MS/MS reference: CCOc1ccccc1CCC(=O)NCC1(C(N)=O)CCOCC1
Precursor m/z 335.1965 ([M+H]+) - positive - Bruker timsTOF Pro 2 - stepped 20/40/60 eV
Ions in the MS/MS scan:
149.060 ... 100 "C9H9O2+", 318.171 ... 99 "C18H24NO4+", 107.049 ... 54 "C7H7O+", 290.176 ... 38 "C17H24NO3+",
135.081 ... 28 "C9H11O+", 121.065 ... 24 "C8H9O+", 91.054 ... 24 "C7H7+", 177.091 ... 22 "C11H13O2+",
97.065 ... 17 "C6H9O+", 114.092 ... 11 "C6H12NO+", 77.039 ... 8 "C6H5+", 79.054 ... 7 "C6H7+"
Collision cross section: 175.6
